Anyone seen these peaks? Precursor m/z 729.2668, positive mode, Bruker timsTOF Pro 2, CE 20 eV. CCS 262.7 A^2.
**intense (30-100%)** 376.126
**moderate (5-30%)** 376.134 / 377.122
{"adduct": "[2M+Na]+", "formula": "C19H19N3O4"}
